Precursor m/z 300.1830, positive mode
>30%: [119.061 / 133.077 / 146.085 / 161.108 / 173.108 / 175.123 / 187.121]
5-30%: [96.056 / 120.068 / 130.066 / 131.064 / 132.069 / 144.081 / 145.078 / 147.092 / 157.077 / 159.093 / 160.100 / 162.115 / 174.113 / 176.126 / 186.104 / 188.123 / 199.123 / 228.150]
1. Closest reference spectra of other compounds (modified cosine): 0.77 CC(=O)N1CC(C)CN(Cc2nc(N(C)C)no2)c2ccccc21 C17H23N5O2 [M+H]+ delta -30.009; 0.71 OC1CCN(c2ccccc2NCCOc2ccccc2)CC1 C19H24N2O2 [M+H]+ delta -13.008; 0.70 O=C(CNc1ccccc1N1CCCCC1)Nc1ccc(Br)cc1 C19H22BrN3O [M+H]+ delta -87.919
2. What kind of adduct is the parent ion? [M+H]+
3. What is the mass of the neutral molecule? 299.1746
4. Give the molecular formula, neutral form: C16H21N5O
5. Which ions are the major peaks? 175.123 C11H15N2+; 173.108 C11H13N2+; 161.108 C10H13N2+; 146.085 C9H10N2+; 119.061 C7H7N2+
6. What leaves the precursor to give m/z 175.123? C5H7N3O
7. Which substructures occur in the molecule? amide, aniline nitrogen, benzene ring
8. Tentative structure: c1ccc2c(c1)N(C(C)=O)CC(C)CN2Cc1cnnn1C
9. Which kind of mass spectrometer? Bruker timsTOF Pro 2
10. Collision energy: 40 eV
